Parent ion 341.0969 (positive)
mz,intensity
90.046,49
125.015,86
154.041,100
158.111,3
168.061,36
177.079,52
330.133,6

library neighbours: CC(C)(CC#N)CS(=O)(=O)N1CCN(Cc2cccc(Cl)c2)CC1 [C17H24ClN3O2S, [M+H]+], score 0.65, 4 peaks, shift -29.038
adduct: [M+H]+
neutral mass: 340.0902
formula: C15H15ClF2N4O
smiles: Cn1ncc(NC(=O)N2CC(c3ccc(Cl)cc3)C2)c1C(F)F
instrument: Bruker timsTOF Pro 2
collision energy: stepped 20/40/60 eV
ccs: 268.0
